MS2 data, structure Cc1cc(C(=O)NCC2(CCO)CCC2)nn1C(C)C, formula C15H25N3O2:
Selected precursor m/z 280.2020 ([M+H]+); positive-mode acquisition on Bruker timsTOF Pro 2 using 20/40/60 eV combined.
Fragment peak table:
>30%:
109.040 [C5H5N2O+], 151.087 [C8H11N2O+], 280.203 [C15H26N3O2+]
5-30%:
112.113 [C7H14N+], 168.114 [C8H14N3O+]
Collision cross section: 170.5
